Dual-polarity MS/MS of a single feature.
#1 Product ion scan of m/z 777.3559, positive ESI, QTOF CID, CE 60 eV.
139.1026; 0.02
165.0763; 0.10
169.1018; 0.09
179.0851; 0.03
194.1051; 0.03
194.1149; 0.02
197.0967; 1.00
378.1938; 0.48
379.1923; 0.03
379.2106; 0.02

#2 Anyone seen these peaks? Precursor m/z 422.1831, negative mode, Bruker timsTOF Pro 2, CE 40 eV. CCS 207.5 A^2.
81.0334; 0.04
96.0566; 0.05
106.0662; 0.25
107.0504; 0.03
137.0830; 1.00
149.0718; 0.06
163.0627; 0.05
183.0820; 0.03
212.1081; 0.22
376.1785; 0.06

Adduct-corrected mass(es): 377.1833 from 777.3559 as [2M+Na]+; 377.1849 from 422.1831 as [M+HCOO]-.
Molecular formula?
C21H23N5O2
Which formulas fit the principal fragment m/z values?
from the [M+HCOO]- precursor, 376.1785 C21H22N5O2-; 212.1081 C14H14NO-; 149.0718 C8H9N2O-; 137.0830 C6H9N4-; 106.0662 C7H8N-
Compound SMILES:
Cc1cccc(Oc2ccccc2CNC(=O)NC2CCc3ncnn3C2)c1
